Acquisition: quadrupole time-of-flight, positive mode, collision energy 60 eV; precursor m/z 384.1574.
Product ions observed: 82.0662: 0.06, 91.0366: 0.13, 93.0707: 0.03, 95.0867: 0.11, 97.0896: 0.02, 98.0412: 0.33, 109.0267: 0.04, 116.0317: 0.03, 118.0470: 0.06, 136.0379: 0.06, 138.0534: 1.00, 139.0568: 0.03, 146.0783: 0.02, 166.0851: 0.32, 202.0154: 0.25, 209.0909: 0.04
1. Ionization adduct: [M+H]+
2. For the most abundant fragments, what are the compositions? 202.0154 C5H7F3NO2S+; 138.0534 C5H7F3N+; 118.0470 C5H6F2N+; 95.0867 C7H11+; 91.0366 C4H5F2+
3. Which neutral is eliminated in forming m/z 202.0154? C10H18N2O
4. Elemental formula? C15H24F3N3O3S
5. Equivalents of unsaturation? 4
6. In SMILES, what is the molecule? CN(C)S(=O)(=O)C1CN(C(=O)NCC2=CCCCC2)CC1C(F)(F)F
7. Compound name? (3S,4S)-N-[(cyclohex-1-en-1-yl)methyl]-3-(dimethylsulfamoyl)-4-(trifluoromethyl)pyrrolidine-1-carboxamide
